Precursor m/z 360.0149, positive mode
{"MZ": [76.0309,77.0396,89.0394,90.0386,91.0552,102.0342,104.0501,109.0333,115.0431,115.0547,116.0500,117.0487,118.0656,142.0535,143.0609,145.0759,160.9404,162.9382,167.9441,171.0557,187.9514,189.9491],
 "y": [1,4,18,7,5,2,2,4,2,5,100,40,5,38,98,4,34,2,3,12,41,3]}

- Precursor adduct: [M+H]+
- Provide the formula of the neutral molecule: C16H11BrFN3O
- Fragmentation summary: 187.9514 C6H4BrFN+; 171.0557 C10H7N2O+; 145.0759 C9H9N2+; 143.0609 C9H7N2+; 109.0333 C6H4FN+
- SMILES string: O=C(Nc1ccc(Br)cc1F)c1cccc(-n2cccn2)c1
- Instrument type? Bruker timsTOF Pro 2
- Energy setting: 60 eV
- Collision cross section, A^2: 183.1
